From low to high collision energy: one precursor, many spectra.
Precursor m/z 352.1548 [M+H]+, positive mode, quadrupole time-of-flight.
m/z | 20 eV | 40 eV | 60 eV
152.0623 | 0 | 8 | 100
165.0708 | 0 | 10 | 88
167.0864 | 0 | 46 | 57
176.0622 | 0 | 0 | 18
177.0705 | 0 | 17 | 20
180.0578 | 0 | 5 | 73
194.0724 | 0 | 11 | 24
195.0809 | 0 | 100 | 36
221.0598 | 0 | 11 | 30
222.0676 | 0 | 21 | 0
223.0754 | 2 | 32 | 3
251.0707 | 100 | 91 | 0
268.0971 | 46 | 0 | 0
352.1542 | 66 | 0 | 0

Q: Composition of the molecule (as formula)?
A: C21H21NO4
Q: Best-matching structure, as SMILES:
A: COc1ccccc1-c1cccc2cc(C(=O)NC3CCOCC3)oc12
